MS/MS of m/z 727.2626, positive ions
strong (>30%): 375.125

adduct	[2M+Na]+
formula	C19H20N4OS
instrument	Bruker timsTOF Pro 2
collision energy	stepped 20/40/60 eV
ccs	278.7
